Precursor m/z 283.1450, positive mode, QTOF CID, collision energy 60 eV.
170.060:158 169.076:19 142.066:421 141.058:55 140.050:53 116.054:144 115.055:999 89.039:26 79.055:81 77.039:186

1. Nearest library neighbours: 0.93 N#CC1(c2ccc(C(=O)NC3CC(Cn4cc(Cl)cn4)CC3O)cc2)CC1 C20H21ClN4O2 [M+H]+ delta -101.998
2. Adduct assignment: [M+H]+
3. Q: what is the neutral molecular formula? C17H18N2O2
4. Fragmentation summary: 170.060 C11H8NO+; 142.066 C10H8N+; 77.039 C6H5+
5. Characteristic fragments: 77.039 = phenyl
6. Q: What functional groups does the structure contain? amide, alcohol, benzene ring, pyridine
7. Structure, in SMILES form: Cc1ccc2cccc(C(=O)NC3C=CC(CO)C3)c2n1
